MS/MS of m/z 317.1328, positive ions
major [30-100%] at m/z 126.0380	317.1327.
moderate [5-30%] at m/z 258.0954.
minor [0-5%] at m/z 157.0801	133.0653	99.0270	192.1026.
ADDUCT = [M+H]+
NEUTRAL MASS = 316.1245
FORMULA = C17H20N2O2S
SMILES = C1Cc2ccccc2OC1C(=O)N(C)Cc1ncc(CC)s1
INSTRUMENT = Bruker timsTOF Pro 2
COLLISION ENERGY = 20 eV
CCS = 169.5
